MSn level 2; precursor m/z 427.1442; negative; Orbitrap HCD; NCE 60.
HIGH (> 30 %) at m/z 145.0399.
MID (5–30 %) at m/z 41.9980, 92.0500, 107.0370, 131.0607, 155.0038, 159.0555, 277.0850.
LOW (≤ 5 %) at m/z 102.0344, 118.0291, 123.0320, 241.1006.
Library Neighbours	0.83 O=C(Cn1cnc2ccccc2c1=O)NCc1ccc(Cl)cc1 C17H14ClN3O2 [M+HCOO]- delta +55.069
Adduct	[M-H]-
Neutral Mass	428.1518
Formula	C21H24N4O4S
Precursor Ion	C21H23N4O4S-
Fragments	241.1006 C11H17N2O2S-, 102.0344 C7H4N-, 92.0500 C6H6N-, 41.9980 CNO-
Smiles	c1cc(S(=O)(=O)N(C)CCCC)ccc1NC(=O)Cn1cnc2ccccc2c1=O
